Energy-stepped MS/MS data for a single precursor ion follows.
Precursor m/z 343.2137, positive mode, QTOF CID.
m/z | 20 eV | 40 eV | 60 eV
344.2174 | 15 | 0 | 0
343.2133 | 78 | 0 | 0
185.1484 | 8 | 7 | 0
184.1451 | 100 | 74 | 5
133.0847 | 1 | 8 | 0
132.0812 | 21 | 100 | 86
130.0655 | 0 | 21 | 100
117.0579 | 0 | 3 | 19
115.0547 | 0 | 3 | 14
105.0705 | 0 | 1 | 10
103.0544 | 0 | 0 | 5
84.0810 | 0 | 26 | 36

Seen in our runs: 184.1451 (C9H18N3O+) tops the low-energy scan, 130.0655 (C9H8N+) tops the high-energy scan.
- So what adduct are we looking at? [M+H]+
- Formula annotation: C19H26N4O2
- Identify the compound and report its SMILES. C1(N2CCNCC2=O)CCCN(C(=O)C2Cc3ccccc3CN2)C1
